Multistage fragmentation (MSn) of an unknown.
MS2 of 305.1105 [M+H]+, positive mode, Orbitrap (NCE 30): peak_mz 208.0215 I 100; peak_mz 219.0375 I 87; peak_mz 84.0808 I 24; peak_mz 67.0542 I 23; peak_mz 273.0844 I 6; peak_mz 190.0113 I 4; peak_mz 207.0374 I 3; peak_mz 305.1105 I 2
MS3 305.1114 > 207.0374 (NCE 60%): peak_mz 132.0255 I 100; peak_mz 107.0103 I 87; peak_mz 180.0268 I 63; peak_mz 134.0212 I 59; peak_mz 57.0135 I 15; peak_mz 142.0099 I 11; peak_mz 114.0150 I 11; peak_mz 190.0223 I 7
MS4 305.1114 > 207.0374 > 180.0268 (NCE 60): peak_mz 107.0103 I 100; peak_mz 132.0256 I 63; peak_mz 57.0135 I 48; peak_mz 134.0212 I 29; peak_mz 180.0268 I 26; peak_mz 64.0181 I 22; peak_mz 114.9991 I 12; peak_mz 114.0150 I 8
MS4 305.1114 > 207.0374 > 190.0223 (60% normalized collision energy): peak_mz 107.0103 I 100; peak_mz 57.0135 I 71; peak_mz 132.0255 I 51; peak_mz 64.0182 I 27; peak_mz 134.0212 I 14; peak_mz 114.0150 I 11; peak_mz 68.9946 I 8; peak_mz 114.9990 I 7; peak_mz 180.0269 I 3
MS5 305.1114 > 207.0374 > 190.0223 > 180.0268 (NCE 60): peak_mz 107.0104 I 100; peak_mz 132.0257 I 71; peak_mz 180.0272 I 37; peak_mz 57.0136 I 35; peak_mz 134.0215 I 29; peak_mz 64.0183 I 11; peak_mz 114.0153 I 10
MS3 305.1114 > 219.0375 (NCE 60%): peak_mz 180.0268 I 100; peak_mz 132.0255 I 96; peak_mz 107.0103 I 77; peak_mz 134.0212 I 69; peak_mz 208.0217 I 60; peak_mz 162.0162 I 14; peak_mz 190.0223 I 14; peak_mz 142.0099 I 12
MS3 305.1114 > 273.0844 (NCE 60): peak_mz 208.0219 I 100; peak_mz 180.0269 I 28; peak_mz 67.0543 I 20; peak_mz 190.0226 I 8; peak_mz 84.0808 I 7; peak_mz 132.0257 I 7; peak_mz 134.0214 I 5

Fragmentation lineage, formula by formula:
C13H16F3N2O3+ -(C6H10O)-> C7H6F3N2O2+ -(CHN)-> C6H5F3NO2+
C13H16F3N2O3+ -(C5H10O)-> C8H6F3N2O2+
C13H16F3N2O3+ -(CH4O)-> C12H12F3N2O2+
Formula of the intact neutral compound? C13H15F3N2O3. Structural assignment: COC1CCN(C(=O)c2cc(C(F)(F)F)c[nH]c2=O)CC1.
